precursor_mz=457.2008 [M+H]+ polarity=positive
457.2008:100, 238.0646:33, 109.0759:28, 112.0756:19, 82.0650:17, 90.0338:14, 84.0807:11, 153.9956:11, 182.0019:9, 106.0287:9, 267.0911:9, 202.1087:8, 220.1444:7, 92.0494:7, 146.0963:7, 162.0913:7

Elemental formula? C22H28N6O3S. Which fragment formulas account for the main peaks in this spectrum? 238.0646 C10H12N3O2S+, 182.0019 C6H4N3O2S+, 153.9956 C6H4NO2S+, 112.0756 C6H10NO+, 109.0759 C6H9N2+, 90.0338 C6H4N+, 84.0807 C5H10N+, 82.0650 C5H8N+. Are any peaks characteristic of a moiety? 84.0807 = tetrahydropyridinium (piperidine type). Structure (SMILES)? CCC(C)n1nnc2cc(S(=O)(=O)N3CCC(C(=O)NCc4cccnc4)CC3)ccc21. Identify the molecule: 1-{[1-(BUTAN-2-YL)-1H-1,2,3-BENZOTRIAZOL-5-YL]SULFONYL}-N-[(PYRIDIN-3-YL)METHYL]PIPERIDINE-4-CARBOXAMIDE. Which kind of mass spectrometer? Orbitrap ID-X. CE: merged NCE 20/45/60.
